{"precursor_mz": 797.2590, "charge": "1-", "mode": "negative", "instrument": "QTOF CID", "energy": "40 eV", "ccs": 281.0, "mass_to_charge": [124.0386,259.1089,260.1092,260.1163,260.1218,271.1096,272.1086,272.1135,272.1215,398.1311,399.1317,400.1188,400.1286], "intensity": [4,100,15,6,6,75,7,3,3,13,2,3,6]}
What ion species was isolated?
[2M-H]-
How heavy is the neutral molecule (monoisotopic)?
399.1350
Candidate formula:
C21H22ClN3O3
Write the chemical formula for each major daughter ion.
259.1089 C14H15N2O3-
Connectivity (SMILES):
Cc1cccc(C)c1NC(=O)CNC(=O)C1CC(=O)N(c2ccc(Cl)cc2)C1
